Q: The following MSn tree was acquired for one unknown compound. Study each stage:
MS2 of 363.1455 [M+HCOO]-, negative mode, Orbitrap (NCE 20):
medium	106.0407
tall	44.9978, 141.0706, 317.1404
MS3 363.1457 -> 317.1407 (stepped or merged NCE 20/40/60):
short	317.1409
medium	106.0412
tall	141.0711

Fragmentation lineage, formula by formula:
C20H19N4O3- -(CH2O2)-> C19H17N4O-
FORMULA	C19H18N4O
SMILES	c12ccccc1c(CC(=O)NCCn1ccn3nccc13)ccc2
